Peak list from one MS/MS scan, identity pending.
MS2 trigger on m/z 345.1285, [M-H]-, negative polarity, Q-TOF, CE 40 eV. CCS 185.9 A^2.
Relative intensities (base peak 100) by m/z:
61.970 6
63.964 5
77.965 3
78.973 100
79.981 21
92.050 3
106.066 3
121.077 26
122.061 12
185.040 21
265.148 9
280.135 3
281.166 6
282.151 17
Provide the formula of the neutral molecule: C18H22N2O3S
Known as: 2-methyl-3-(4-methylphenyl)-N-[3-(sulfamoylmethyl)phenyl]propanamide
Annotation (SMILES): Cc1ccc(CC(C)C(=O)Nc2cccc(CS(N)(=O)=O)c2)cc1
